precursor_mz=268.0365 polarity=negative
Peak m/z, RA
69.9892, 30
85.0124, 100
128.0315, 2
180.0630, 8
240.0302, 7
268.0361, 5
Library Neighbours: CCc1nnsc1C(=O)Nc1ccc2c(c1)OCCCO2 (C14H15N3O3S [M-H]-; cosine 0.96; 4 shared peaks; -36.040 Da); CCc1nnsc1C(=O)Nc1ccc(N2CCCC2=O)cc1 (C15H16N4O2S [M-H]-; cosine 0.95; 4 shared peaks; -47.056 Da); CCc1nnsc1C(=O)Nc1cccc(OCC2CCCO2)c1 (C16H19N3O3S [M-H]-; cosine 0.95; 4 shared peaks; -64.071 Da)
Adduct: [M-H]-
Neutral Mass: 269.0434
Candidate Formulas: C11H9F2N3OS (+1.3 ppm), C13H13ClFNS (-1.3 ppm), C7H12ClF4NO3 (-1.5 ppm), C6H13ClN5O3P (-2.5 ppm), C8H13FNO6P (-9.9 ppm); 32 CHNOPSFCl formulas within 10 ppm
Formula: C11H9F2N3OS
Smiles: CCc1nnsc1C(=O)Nc1ccc(F)c(F)c1
Name: N-(3,4-difluorophenyl)-4-ethyl-1,2,3-thiadiazole-5-carboxamide
Instrument: Bruker timsTOF Pro 2
Collision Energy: 20/40/60 eV combined
Ccs: 153.0
